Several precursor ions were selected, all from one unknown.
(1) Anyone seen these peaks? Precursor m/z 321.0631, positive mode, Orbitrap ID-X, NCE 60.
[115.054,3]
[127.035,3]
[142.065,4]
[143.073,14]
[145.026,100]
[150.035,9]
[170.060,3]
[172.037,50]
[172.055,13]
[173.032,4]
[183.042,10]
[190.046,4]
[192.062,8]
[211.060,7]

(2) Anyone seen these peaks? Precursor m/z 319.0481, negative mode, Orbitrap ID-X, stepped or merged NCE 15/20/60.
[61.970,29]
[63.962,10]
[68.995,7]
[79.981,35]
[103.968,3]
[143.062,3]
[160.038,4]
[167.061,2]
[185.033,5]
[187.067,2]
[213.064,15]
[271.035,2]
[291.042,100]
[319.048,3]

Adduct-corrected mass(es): 320.0558 from 321.0631 as [M+H]+; 320.0554 from 319.0481 as [M-H]-.
formula: C11H11F3N4O2S
fragments: from the [M-H]- precursor, 79.981 H2NO2S-, 68.995 CF3-, 63.962 O2S-, 61.970 NOS-
smiles: NS(=O)(=O)CCc1cn(-c2ccccc2C(F)(F)F)nn1
